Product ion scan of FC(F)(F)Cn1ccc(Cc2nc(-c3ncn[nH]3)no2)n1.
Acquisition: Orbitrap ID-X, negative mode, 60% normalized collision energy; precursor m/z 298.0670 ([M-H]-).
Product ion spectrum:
[66.0093:0.23] "C2N3-"
[80.0249:0.19]
[107.0233:0.05] "C3HN5-"
[108.0311:1.00] "C3H2N5-"
